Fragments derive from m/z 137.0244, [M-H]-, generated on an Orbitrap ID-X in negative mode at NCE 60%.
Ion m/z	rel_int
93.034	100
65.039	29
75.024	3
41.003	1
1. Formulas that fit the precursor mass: C7H6O3 (-0.1 ppm), C5H8F2S (+1.4 ppm)
2. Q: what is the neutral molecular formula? C7H6O3
3. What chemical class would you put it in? Benzenoids > Benzene and substituted derivatives > Benzoic acids and derivatives
4. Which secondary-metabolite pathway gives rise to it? Shikimates and Phenylpropanoids / Phenolic acids (C6-C1) / Simple phenolic acids
5. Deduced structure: O=C(O)c1ccccc1O
6. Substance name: salicylic acid
7. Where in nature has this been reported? Nicotiana tabacum, Filipendula ulmaria, Vitis vinifera, Vicia faba, among others
